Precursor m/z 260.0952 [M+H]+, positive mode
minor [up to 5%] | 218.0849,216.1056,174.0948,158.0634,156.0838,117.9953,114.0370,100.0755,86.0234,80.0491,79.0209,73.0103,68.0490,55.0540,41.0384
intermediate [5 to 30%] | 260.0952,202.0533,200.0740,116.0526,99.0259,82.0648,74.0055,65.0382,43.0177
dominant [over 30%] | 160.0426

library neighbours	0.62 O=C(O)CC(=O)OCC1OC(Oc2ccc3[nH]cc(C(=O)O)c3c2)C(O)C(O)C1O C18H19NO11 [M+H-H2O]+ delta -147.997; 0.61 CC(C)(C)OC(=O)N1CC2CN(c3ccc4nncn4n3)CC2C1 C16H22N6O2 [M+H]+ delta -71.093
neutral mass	259.0878
formula	C11H17NO4S
fragments	202.0533 C8H12NO3S+, 200.0740 C9H14NO2S+, 160.0426 C6H10NO2S+, 99.0259 C5H7S+, 82.0648 C5H8N+
smiles	C=CCOC(=O)N1CC(SC(C)=O)CC1CO
instrument	Orbitrap ID-X
collision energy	NCE 15/20/60 merged
